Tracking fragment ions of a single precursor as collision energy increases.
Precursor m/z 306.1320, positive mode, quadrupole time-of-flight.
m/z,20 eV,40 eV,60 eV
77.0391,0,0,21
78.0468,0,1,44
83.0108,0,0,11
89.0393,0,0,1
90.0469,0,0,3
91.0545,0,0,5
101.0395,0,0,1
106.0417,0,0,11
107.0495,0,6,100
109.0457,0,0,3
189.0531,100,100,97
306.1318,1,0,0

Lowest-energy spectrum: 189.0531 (C9H8F3O+) on top. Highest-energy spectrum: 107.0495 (C7H7O+) on top.
Question: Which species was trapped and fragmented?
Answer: [M+H]+
Question: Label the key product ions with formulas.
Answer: 189.0531 C9H8F3O+; 107.0495 C7H7O+; 106.0417 C7H6O+; 83.0108 C2H2F3+; 78.0468 C6H6+; 77.0391 C6H5+
Question: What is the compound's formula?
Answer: C14H18F3NO3
Question: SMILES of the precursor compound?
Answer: CN(Cc1ccc(OCC(F)(F)F)cc1)C1COCC1O
Question: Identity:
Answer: (3S,4R)-4-[methyl({[4-(2,2,2-trifluoroethoxy)phenyl]methyl})amino]oxolan-3-ol
